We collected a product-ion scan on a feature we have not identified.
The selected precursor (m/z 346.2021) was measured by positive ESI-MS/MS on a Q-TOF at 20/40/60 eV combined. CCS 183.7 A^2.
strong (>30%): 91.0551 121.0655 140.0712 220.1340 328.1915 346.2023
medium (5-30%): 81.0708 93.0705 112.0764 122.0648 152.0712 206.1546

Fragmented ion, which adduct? [M+H]+. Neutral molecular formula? C20H27NO4. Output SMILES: COc1ccccc1C1(CNC(=O)C2CCC(C(=O)O)C2)CCCC1. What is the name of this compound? rac-(1R,3S)-3-({[1-(2-methoxyphenyl)cyclopentyl]methyl}carbamoyl)cyclopentane-1-carboxylic acid.
